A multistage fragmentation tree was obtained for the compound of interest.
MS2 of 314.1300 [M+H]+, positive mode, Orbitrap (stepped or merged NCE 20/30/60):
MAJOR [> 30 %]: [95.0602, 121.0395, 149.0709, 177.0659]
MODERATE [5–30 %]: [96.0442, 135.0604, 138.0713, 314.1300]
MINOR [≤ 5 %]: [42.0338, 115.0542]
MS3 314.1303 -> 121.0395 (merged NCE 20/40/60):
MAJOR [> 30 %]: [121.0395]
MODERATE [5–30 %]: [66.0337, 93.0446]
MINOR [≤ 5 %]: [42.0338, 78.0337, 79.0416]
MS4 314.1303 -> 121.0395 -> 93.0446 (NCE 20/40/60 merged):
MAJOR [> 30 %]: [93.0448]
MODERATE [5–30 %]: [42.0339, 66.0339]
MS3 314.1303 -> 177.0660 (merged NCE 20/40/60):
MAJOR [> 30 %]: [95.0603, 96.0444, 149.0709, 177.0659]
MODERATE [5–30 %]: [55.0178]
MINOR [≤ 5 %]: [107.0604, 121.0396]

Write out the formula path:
C17H17FN3O2+ -(C11H12FNO)-> C6H5N2O+ -(CO)-> C5H5N2+
C17H17FN3O2+ -(C8H8FN)-> C9H9N2O2+
formula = C17H16FN3O2
smiles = CN1C(=O)CC(C(=O)Nc2ccncc2)C1c1ccc(F)cc1
